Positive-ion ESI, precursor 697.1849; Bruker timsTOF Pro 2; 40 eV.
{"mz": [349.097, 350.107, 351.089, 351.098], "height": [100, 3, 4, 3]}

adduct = [2M+H]+
formula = C15H16N4O4S
